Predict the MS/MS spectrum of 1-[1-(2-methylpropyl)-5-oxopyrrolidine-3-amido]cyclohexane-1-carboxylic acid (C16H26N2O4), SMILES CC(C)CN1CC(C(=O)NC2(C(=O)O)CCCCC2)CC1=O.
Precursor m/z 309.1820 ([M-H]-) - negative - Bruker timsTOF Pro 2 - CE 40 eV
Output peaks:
126.0926 / 4; 138.0913 / 3; 140.1085 / 4; 142.0875 / 100; 152.1083 / 48; 154.0871 / 10; 166.0870 / 8; 166.1249 / 24; 180.1030 / 88; 183.1117 / 3; 263.1783 / 5; 265.1917 / 6
Ion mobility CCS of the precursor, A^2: 184.3
